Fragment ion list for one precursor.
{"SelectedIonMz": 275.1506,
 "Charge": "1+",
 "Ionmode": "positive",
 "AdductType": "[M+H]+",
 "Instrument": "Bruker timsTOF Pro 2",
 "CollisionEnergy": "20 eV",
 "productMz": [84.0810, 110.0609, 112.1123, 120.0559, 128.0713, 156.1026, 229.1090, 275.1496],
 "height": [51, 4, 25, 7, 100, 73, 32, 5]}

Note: [M+H]+ assumed; M = 275.1506 - 1.0073 = 274.1433 Da.
Even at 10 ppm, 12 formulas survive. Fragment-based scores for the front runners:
C14H18N4O2 +1.3 ppm, 100%
C12H23N2O3P -4.8 ppm, 100%
C13H23ClN2O2 -5.4 ppm, 100%
Fragment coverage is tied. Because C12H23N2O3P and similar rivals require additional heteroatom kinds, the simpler C14H18N4O2 is chosen (+1.3 ppm; RDBE 8).
Peak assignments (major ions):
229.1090 C12H13N4O+, loss of ethanol (C2H6O)
156.1026 C8H14NO2+, loss of C6H5N3
128.0713 C6H10NO2+, loss of C8H9N3
112.1123 C7H14N+, loss of C7H5N3O2
84.0810 C5H10N+, loss of C9H9N3O2; tetrahydropyridinium (piperidine type)
Which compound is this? ethyl 4-[(3-cyanopyridin-2-yl)amino]piperidine-1-carboxylate, C14H18N4O2, SMILES CCOC(=O)N1CCC(Nc2ncccc2C#N)CC1.
